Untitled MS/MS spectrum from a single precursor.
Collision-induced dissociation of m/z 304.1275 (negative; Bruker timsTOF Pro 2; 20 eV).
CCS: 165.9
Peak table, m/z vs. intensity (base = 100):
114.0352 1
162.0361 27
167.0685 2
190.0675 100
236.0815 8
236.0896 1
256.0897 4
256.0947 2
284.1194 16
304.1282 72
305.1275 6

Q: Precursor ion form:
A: [M-H]-
Q: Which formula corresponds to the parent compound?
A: C16H17F2N3O
Q: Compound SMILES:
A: Fc1cccc(F)c1C1(C(=O)NCCc2cn[nH]c2)CCC1
Q: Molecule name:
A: 1-(2,6-difluorophenyl)-N-[2-(1H-pyrazol-4-yl)ethyl]cyclobutane-1-carboxamide
